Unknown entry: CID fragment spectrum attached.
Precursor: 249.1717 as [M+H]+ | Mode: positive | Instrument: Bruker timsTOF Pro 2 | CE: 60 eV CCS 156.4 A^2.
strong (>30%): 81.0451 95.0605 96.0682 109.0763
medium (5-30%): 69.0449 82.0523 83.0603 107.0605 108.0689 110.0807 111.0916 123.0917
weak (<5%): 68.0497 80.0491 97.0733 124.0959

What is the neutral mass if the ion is [M+H]+? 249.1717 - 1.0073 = 248.1644 Da.
10 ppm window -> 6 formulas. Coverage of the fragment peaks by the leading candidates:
C10H21FN4O2 -1.7 ppm, 22%
C13H20N4O +2.9 ppm, 94%
C11H25N2O2P -3.8 ppm, 22%
C13H28S2 +4.8 ppm, 0%
C12H24O5 +8.3 ppm, 0%
Fragment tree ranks C13H20N4O first (+2.9 ppm, RDBE 6).
Reading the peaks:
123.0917 C7H11N2+, loss of C6H10N2O
109.0763 C6H9N2+, loss of C7H12N2O
96.0682 C5H8N2+, loss of C8H13N2O
95.0605 C5H7N2+, loss of C8H14N2O
81.0451 C4H5N2+, loss of C9H16N2O
Assign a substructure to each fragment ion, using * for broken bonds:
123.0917 *Cn1ccnc1C(C)C
109.0763 *n1ccnc1C(C)C
96.0682 *N(CC)CCC#N
95.0605 *N(CC)CCC#N
Final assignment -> N-(2-cyanoethyl)-N-ethyl-2-[2-(propan-2-yl)-1H-imidazol-1-yl]acetamide, C13H20N4O, CCN(CCC#N)C(=O)Cn1ccnc1C(C)C
